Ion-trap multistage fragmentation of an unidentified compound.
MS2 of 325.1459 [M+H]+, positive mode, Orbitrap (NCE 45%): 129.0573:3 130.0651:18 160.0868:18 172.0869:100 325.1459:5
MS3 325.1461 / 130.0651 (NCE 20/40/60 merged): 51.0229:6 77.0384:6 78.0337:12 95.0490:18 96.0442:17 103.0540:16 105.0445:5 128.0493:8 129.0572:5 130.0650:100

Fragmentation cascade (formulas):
C18H18FN4O+, minus C9H10FN3O gives C9H8N+
Formula: C18H17FN4O
Smiles: c1(-c2ccccn2)cc(CNC(=O)Cc2ccc(F)cc2)n(C)n1
